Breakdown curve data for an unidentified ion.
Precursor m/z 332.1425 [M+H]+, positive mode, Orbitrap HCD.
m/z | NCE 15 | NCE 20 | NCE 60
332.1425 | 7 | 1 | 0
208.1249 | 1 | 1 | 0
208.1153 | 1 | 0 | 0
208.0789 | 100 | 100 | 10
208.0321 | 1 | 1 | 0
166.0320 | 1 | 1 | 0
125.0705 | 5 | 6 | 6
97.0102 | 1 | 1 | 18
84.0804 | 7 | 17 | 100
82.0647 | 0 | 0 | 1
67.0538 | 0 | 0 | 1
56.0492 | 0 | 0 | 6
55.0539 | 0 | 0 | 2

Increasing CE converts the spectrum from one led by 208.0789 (C11H14NOS+) to one led by 84.0804 (C5H10N+).
{"fragments": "208.0789 C11H14NOS+; 97.0102 C5H5S+; 84.0804 C5H10N+", "formula": "C17H21N3O2S", "smiles": "Cc1cc(C)nc(OC2CCCN(C(=O)Cc3ccsc3)C2)n1"}
